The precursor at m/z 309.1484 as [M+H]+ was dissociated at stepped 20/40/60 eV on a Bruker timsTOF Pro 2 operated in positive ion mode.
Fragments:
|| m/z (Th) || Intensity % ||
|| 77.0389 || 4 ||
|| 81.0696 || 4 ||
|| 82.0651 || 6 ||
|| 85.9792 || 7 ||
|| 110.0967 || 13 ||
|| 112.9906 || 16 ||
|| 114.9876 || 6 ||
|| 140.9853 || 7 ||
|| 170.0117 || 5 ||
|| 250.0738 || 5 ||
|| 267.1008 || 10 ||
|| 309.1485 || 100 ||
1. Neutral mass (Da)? 308.1404
2. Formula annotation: C15H21ClN4O
3. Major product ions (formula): 267.1008 C12H16ClN4O+; 140.9853 C5H2ClN2O+; 112.9906 C4H2ClN2+; 110.0967 C7H12N+; 82.0651 C5H8N+
4. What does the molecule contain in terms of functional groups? amide; tertiary amine; pyrrolidine; pyrimidine; aryl chloride
5. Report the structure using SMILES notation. CC(C)N1C2CCC1CN(C(=O)c1ncncc1Cl)CC2
